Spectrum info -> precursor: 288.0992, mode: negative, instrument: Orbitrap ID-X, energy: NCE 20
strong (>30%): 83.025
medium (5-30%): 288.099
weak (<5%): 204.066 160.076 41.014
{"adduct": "[M-H]-", "formula": "C14H15N3O4", "fragments": "204.066 C11H10NO3-, 160.076 C10H10NO-, 83.025 C3H3N2O-", "rdbe": "9", "smiles": "CCC(NC(=O)c1cccc(C(=O)O)c1)c1noc(C)n1"}
